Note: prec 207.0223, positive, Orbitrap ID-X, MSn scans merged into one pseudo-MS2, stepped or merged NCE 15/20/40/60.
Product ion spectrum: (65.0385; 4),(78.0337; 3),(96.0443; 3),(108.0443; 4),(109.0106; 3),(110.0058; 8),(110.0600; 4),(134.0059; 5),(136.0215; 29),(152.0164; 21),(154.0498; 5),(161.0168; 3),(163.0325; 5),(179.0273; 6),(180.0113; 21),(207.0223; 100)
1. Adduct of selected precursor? [M+H]+
2. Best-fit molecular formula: C9H6N2O2S
3. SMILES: c1scnc1-c1ccc(C(=O)O)cn1
